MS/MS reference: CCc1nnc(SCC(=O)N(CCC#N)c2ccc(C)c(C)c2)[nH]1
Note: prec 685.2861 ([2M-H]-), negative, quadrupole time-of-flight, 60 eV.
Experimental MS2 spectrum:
mz,intensity
127.0195,18
128.0268,16
128.0290,18
140.0256,8
140.0298,15
142.0450,11
168.0228,100
215.1305,27
215.1343,8
289.1129,7
Ion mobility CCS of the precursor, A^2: 257.4
